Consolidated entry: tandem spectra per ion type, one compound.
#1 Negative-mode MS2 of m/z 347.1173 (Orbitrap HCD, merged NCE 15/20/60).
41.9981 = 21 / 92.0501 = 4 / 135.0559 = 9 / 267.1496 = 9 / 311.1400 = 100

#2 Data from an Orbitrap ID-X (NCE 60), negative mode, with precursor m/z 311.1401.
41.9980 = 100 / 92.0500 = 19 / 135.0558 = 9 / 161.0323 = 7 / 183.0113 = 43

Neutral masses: 312.1479 from 347.1173 as [M+Cl]-, 312.1474 from 311.1401 as [M-H]-.
FORMULA	C18H20N2O3
FRAGMENTS	from the [M-H]- precursor, 135.0558 C7H7N2O-; 92.0500 C6H6N-; 41.9980 CNO-
SMILES	Cc1ncc(C(=O)O)cc1C(=O)NCc1ccc(C(C)C)cc1
